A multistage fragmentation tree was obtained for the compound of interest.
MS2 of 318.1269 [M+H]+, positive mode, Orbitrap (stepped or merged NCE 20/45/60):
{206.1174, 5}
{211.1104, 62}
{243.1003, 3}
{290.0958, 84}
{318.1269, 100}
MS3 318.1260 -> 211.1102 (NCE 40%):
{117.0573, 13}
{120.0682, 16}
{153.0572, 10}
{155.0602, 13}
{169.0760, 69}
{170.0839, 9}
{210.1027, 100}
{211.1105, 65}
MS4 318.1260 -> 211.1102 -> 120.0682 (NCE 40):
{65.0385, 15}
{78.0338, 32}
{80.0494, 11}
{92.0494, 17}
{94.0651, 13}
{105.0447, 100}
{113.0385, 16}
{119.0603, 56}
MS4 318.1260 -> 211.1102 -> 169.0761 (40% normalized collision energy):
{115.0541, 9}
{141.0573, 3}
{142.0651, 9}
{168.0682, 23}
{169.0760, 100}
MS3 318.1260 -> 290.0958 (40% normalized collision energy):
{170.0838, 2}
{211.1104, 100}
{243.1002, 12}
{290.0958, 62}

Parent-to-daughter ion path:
C16H20N3O2S+ -(C3H7O2S)-> C13H13N3+ -(C6H5N)-> C7H8N2+
C16H20N3O2S+ -(C3H7O2S)-> C13H13N3+ -(C2H4N)-> C11H9N2+
C16H20N3O2S+ -(C2H4)-> C14H16N3O2S+
1. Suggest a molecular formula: C16H19N3O2S
2. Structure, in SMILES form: Cc1nc(Nc2ccc(S(C)(=O)=O)cc2)cc(C2CCC2)n1
